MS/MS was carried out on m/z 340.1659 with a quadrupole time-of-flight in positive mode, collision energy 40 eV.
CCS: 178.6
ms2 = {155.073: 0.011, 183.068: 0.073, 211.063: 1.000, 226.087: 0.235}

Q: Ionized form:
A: [M+H]+
Q: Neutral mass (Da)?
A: 339.1583
Q: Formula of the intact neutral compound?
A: C19H21N3O3
Q: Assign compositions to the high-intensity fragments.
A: 226.087 C14H12NO2+; 211.063 C13H9NO2+; 183.068 C12H9NO+
Q: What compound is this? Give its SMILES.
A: c1ccc(C(=O)NC2CCN(C)C2=O)c(Nc2ccccc2OC)c1
